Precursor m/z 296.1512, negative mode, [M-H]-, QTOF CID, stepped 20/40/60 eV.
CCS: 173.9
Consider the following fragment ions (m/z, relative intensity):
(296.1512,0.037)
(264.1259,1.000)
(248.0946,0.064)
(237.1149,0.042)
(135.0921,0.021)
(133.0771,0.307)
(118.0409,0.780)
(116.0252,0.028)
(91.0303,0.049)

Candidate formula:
C16H19N5O
Proposed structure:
C1(OC)CC(c2nc(C)c(C)[nH]2)N(c2ccc(C#N)nc2)C1
